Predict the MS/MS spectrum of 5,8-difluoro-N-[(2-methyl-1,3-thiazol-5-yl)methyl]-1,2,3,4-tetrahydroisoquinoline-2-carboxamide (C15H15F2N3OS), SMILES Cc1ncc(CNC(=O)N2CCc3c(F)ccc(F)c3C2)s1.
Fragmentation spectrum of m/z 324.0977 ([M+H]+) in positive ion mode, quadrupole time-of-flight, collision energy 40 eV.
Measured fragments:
productMz = [100.022,112.022,113.030,153.051,155.028,178.047,196.057]
int = [3,9,10,6,100,3,4]
ion = ["","C5H6NS+","C5H7NS+","C9H7F2+","C6H7N2OS+","C10H6F2N+","C10H8F2NO+"]
